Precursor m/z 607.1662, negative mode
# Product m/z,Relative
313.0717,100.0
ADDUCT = [M-H]-
FORMULA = C28H32O15
RDBE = 13
CLASS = Phenylpropanoids and polyketides / Isoflavonoids
NP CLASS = Shikimates and Phenylpropanoids / Isoflavonoids / Isoflavones
GROUPS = phenol, alcohol, methoxy, glycoside, benzene ring
SMILES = COc1ccc(-c2coc3cc(OC4OC(COC5OCC(O)C(O)C5O)C(O)C(O)C4O)c(OC)c(O)c3c2=O)cc1
NAME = Kakkalide
INSTRUMENT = Orbitrap ID-X
COLLISION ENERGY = NCE 20%
